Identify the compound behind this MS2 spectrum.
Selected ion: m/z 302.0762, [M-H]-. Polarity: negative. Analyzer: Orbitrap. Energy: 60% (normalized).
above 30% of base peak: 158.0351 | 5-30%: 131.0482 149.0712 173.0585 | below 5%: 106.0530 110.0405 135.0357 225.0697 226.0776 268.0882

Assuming [M-H]-, what neutral mass results? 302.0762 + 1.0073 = 303.0835 Da.
26 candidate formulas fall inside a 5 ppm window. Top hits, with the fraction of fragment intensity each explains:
C12H12F3N3O3 +1.3 ppm, 95%
C10H9N9O3 +2.1 ppm, 90%
C15H14FN3OS -2.3 ppm, 100%
C7H16ClF2N7S -3.2 ppm, 93%
C7H13ClF3N7O +4.1 ppm, 94%
Since C15H14FN3OS explains more fragment intensity than any rival, it was chosen (-2.3 ppm, RDBE 10).
Fragment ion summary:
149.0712 C8H9N2O-, loss of C7H4FNS
106.0530 C6H6N2-, loss of C9H7FNOS
With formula C15H14FN3OS, the structure that explains the spectrum is N(C(=S)Nc1ccc(NC(C)=O)cc1)c1ccc(F)cc1.
